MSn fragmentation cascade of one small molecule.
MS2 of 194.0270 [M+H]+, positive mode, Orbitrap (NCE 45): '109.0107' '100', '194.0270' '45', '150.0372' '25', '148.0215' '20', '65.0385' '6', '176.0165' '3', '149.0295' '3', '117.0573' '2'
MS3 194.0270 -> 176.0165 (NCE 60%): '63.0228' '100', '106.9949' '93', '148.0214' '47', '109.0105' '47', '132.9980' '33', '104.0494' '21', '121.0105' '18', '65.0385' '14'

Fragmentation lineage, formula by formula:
C9H8NO2S+ -(H2O)-> C9H6NOS+
Formula	C9H7NO2S
Smiles	Cc1nc2ccc(C(=O)O)cc2s1
